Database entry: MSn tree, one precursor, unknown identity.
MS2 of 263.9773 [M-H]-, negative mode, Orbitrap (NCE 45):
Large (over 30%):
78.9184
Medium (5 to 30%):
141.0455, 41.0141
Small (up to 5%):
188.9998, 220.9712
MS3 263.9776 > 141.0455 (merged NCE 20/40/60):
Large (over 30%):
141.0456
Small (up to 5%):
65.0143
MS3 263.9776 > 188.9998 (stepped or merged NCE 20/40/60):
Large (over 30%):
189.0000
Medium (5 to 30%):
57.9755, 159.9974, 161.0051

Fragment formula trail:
C10H7BrN3O- -(CH2BrNO)-> C9H5N2-
1. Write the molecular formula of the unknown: C10H8BrN3O
2. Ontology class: Pyrimidines and pyrimidine derivatives
3. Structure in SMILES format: c1cccc(-c2[nH]c(N)nc(=O)c2Br)c1
